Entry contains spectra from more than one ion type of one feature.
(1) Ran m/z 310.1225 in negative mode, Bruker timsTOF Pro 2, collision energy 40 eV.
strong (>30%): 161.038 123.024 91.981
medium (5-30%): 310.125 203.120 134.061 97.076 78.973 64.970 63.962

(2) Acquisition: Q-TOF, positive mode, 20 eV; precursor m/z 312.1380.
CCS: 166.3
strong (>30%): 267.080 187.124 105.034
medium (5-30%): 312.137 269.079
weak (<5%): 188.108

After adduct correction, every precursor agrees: 311.1298 from 310.1225 as [M-H]-; 311.1307 from 312.1380 as [M+H]+.
formula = C14H21N3O3S
fragments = from the [M+H]+ precursor, 267.080 C12H15N2O3S+, 187.124 C12H15N2+, 105.034 C7H5O+
smiles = CN(C)S(=O)(=O)NC1CCCN(C(=O)c2ccccc2)C1
